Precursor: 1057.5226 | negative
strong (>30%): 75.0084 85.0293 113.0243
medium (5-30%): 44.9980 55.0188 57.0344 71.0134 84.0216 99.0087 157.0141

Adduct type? [M-H]-. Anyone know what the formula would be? C52H82O22. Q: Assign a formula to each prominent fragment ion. 157.0141 C6H5O5-; 113.0243 C5H5O3-; 85.0293 C4H5O2-; 75.0084 C2H3O3-; 57.0344 C3H5O-. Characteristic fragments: 113.0243 = hexuronic-acid or hexose ring fragment. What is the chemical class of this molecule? Lipids and lipid-like molecules > Prenol lipids > Terpene glycosides. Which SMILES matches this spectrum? CC1OC(OC2C(OC(=O)C34CCC(C)(C)CC3C3=CCC5C6(C)CCC(OC7OC(C(=O)O)C(O)C(O)C7O)C(C)(C)C6CCC5(C)C3(C)CC4O)OC(CO)C2O)C(O)C(O)C1OC1OCC(O)C(O)C1O. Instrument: Orbitrap ID-X, MSn scans merged into one pseudo-MS2. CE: NCE 20/40/45/60 merged.
